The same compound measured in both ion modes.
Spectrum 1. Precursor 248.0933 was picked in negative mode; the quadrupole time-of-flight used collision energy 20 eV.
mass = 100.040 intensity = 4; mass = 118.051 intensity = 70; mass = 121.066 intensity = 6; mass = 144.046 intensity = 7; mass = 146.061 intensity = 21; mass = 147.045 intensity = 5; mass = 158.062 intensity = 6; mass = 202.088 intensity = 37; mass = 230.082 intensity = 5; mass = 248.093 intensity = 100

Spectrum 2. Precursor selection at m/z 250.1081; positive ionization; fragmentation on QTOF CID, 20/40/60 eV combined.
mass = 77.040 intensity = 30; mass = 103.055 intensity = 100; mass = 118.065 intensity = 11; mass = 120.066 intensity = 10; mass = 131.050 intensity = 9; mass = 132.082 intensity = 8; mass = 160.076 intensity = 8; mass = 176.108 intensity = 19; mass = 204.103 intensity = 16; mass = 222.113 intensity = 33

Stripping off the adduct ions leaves 249.1006 from 248.0933 as [M-H]-; 249.1008 from 250.1081 as [M+H]+.
{"formula": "C13H15NO4", "fragments": "from the [M-H]- precursor, 202.088 C12H12NO2-, 158.062 C10H8NO-, 146.061 C9H8NO-, 144.046 C9H6NO-, 118.051 C4H8NO3-", "smiles": "CC(O)(CNC(=O)C1Cc2ccccc21)C(=O)O"}
